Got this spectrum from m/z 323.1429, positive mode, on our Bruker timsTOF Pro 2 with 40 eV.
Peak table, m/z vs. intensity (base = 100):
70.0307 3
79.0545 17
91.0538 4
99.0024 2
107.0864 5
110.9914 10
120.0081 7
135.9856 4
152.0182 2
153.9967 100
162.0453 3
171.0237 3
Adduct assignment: [M+H]+. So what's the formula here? C16H22N2O3S. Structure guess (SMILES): CCOC1CC(NC(=O)c2cc(C(N)=O)cs2)C12CCCC2.
